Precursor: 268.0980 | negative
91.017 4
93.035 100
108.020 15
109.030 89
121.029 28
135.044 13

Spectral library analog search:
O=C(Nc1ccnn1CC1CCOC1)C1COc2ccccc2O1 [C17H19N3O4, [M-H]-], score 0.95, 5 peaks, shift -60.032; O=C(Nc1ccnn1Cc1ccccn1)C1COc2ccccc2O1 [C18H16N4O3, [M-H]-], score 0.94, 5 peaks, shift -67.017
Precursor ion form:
[M-H]-
Provide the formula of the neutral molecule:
C16H15NO3
Best-matching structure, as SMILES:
Cc1cccc(NC(=O)C2COc3ccccc3O2)c1
Best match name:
N-(3-methylphenyl)-2,3-dihydro-1,4-benzodioxine-2-carboxamide
Which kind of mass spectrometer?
Bruker timsTOF Pro 2
Energy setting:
40 eV
CCS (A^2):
167.6
